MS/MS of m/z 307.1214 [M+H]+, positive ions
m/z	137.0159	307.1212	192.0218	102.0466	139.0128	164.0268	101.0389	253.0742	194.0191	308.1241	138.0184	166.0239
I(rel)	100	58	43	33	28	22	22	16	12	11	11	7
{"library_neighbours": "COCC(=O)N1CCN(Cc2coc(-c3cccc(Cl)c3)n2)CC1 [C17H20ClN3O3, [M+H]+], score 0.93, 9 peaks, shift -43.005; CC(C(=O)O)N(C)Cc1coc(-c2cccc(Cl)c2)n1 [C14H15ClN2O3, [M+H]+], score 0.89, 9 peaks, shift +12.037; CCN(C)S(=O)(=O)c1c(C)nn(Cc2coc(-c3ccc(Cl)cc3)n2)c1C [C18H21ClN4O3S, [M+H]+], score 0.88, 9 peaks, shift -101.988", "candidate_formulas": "C8H21Cl2FN6O (+1.1 ppm), C16H19ClN2O2 (+2.0 ppm), C13H23Cl2F3 (+4.0 ppm), C10H20F2O8 (+4.9 ppm), C19H15FN2O (-8.9 ppm); 44 CHNOPSFCl formulas within 10 ppm", "formula": "C16H19ClN2O2", "rdbe": "8", "smiles": "C(O)CN(Cc1coc(-c2cccc(Cl)c2)n1)CC1CC1", "instrument": "Bruker timsTOF Pro 2", "collision_energy": "20/40/60 eV combined", "ccs": "173.8"}
